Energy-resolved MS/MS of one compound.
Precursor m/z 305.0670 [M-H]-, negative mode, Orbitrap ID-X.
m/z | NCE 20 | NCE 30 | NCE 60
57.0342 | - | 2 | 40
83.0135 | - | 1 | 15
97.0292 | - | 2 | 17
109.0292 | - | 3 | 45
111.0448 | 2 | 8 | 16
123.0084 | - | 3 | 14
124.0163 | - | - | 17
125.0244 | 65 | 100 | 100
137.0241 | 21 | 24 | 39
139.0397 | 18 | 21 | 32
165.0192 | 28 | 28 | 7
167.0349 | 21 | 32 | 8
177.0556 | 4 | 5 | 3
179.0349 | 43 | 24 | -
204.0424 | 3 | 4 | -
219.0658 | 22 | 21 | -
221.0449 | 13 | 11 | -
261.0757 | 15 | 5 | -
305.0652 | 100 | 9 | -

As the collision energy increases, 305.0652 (C15H13O7-) gives way to 125.0244 (C6H5O3-) as the dominant ion.
1. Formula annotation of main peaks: 261.0757 C14H13O5-; 219.0658 C12H11O4-; 179.0349 C9H7O4-; 167.0349 C8H7O4-; 165.0192 C8H5O4-; 139.0397 C7H7O3-; 137.0241 C7H5O3-; 125.0244 C6H5O3-
2. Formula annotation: C15H14O7
3. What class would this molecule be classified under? Flavonoids / Flavans
4. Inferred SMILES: c1(O)cc(C2Oc3cc(O)cc(O)c3CC2O)cc(O)c1O
5. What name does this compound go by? (+)-epigallocatechin
6. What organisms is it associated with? Camellia sinensis, Vitis vinifera, Acacia mearnsii and 150 more
